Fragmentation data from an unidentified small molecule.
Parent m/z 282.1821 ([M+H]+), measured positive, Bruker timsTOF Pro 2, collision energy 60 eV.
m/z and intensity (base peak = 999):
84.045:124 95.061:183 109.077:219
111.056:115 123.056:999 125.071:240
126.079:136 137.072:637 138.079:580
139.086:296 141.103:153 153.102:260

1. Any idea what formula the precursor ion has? C14H24N3O3+
2. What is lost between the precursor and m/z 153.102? C6H11NO2
3. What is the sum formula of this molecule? C14H23N3O3
4. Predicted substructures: amide, alcohol, methoxy, pyrazole
5. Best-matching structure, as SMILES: CCc1nn(C)c(OC)c1CNC(=O)C1(O)CCCC1
